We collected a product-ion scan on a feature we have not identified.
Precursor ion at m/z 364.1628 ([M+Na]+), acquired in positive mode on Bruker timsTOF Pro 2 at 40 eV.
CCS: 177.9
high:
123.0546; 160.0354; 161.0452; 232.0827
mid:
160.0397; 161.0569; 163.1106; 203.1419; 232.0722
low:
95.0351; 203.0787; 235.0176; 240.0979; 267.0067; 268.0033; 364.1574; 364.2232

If [M+Na]+ is correct, the neutral compound is 364.1628 - 22.9892 = 341.1736 Da.
Accurate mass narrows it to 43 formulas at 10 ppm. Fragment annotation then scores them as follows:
C19H23N3O3 -1.1 ppm, 98%
C12H20FN9O2 +3.5 ppm, 98%
C17H20FN7 -8.3 ppm, 98%
Fragments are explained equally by C19H23N3O3 and C17H20FN7; identified formula C19H23N3O3 (-1.1 ppm, RDBE 10).
Top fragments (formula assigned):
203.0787 C9H12N2NaO2+, loss of C10H11NO
161.0452 C7H8NNaO2+, loss of C12H15N2O
160.0397 C9H6NO2+, loss of C10H17N2NaO
160.0354 C7H7NNaO2+, loss of C12H16N2O
123.0546 C6H7N2O+, loss of C13H16NNaO2
95.0351 C3H6NNaO+, loss of C16H17N2O2
The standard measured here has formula C19H23N3O3 and structure CC1Cc2ccccc2N1Cc1occc1C(=O)NCC(=O)N(C)C.
